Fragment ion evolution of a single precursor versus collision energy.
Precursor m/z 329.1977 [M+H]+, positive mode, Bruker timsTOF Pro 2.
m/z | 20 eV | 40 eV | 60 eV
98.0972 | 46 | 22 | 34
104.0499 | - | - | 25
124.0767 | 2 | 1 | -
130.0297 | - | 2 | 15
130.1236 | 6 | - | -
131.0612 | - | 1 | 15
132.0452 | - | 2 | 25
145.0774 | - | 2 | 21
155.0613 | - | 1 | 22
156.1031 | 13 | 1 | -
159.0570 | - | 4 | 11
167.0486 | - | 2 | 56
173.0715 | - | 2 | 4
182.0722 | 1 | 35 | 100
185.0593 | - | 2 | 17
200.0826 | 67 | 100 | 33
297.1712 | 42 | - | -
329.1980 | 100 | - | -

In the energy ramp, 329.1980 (C18H25N4O2+) starts as the base peak and 182.0722 (C11H8N3+) ends as it.
{"fragments": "297.1712 C17H21N4O+; 200.0826 C11H10N3O+; 182.0722 C11H8N3+; 156.1031 C8H14NO2+; 155.0613 C10H7N2+; 145.0774 C9H9N2+; 104.0499 C7H6N+; 98.0972 C6H12N+", "formula": "C18H24N4O2", "smiles": "N(C(=O)N1CCCC(C)(OC)C1)c1cn(C)nc1-c1ccccc1"}
